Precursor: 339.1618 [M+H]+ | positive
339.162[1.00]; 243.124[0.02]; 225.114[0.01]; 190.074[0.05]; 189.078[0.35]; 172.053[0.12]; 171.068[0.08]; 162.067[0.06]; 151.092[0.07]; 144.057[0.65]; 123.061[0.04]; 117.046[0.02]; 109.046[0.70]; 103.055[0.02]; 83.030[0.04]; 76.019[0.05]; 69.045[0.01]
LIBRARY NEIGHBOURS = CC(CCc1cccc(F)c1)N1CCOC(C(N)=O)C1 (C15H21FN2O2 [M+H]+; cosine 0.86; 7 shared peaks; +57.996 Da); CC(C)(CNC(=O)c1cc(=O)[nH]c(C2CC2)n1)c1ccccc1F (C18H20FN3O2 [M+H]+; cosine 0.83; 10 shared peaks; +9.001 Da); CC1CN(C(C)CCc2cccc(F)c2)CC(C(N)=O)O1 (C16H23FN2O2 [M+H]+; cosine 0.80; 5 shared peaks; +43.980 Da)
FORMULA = C19H19FN4O
FRAGMENTS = 189.078 C9H9N4O+, 172.053 C9H6N3O+, 151.092 C10H12F+, 123.061 C8H8F+, 109.046 C7H6F+
SMILES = n1cccn1-c1ccnc(C(=O)NCC(C)(C)c2ccc(F)cc2)c1
NAME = N-[2-(4-fluorophenyl)-2-methylpropyl]-4-(1H-pyrazol-1-yl)pyridine-2-carboxamide
INSTRUMENT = Bruker timsTOF Pro 2
COLLISION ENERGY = stepped 20/40/60 eV
CCS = 178.7
